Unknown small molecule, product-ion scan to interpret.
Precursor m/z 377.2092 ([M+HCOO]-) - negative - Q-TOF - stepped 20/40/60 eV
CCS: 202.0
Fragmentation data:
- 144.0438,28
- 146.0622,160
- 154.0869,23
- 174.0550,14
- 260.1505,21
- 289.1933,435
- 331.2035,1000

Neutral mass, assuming [M+HCOO]-: 377.2092 - 44.9982 = 332.2110 Da.
19 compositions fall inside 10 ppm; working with C19H28N2O3 (+3.0 ppm; RDBE 7).
Product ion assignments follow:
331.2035 C19H27N2O3-, loss of formic acid from the adduct (CH2O2)
289.1933 C17H25N2O2-, loss of C3H4O3
146.0622 C9H8NO-, loss of C11H21NO4
Q: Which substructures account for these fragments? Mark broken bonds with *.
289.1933 *NC(C(=O)NC1CC1c1ccc(OCC)cc1)C(C)(C)C
146.0622 *NC1CC1c1ccc(O*)cc1
These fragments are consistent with (2S)-2-acetamido-N-[(1R,2S)-2-(4-ethoxyphenyl)cyclopropyl]-3,3-dimethylbutanamide, C19H28N2O3 (N(C(C)=O)C(C(=O)NC1CC1c1ccc(OCC)cc1)C(C)(C)C).
